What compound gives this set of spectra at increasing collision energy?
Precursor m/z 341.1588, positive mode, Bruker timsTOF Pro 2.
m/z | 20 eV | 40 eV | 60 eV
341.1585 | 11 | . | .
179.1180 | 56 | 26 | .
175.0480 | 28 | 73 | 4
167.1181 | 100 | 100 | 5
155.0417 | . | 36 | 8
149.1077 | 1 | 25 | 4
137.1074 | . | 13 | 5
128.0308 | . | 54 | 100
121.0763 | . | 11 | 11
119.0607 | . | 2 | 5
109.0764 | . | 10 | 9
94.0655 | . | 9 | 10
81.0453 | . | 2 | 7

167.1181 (C9H15N2O+) rules the low-energy spectrum, and 128.0308 (C6H4F2N+) rules the high-energy one.
Question: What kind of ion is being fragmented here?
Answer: [M+H]+
Question: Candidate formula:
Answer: C16H19F3N4O
Question: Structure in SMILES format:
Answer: CCn1cc(C2OCCC2CNc2ncccc2C(F)(F)F)cn1
